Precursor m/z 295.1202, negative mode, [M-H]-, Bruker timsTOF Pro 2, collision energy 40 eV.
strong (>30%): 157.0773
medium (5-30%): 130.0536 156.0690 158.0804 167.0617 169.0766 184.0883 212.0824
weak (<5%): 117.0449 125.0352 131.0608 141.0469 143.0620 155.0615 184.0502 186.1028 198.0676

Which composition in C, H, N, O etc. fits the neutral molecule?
C16H16N4O2
Deduced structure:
Cc1cc(C(=O)N2CCCC2c2nc3ccccc3[nH]2)on1
